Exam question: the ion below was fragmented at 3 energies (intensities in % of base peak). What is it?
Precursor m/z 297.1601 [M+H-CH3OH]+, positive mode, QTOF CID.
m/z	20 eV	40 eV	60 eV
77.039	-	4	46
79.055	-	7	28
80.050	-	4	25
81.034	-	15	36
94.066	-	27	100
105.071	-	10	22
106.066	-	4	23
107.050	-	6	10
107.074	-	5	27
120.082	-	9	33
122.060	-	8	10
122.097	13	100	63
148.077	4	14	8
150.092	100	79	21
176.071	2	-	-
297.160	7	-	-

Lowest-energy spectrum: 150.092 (C9H12NO+) on top. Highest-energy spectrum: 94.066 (C6H8N+) on top.
Q: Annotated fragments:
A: 150.092 C9H12NO+, 148.077 C9H10NO+, 122.097 C8H12N+, 122.060 C7H8NO+, 120.082 C8H10N+, 107.074 C7H9N+, 107.050 C7H7O+, 106.066 C7H8N+
Q: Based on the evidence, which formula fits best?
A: C19H24N2O3
Q: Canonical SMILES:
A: C1CC(c2ccc(COC)o2)N(C(=O)NCCc2ccccc2)C1
Q: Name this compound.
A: 2-[5-(methoxymethyl)furan-2-yl]-N-(2-phenylethyl)pyrrolidine-1-carboxamide
